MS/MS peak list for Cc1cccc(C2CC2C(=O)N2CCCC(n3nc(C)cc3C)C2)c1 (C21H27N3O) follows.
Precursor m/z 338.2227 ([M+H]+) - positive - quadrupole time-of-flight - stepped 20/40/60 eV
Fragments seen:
- LARGE, above 30% of base peak: 338.224,84.081
- MEDIUM, 5-30%: 144.057,159.081,141.070,131.086,242.155,115.055,91.054,116.062,180.150
- SMALL, below 5%: 129.070,97.076
Collision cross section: 185.4
